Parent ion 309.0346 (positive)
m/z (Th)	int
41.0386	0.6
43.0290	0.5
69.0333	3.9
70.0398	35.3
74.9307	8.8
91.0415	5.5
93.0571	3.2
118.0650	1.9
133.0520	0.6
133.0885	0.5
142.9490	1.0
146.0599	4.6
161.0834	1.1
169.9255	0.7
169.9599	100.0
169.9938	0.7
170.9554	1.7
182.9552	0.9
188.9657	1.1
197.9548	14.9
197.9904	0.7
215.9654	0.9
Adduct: [M+H]+
Neutral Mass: 308.0273
Formula: C12H13BrN4O
Precursor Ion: C12H14BrN4O+
Fragments: 197.9548 C7H5BrNO+, 169.9599 C6H5BrN+, 91.0415 C6H5N+, 70.0398 C2H4N3+, 69.0333 C4H5O+
Smiles: CC(CC(=O)Nc1ccc(Br)cc1)n1cncn1
Instrument: Orbitrap ID-X
Collision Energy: NCE 60%
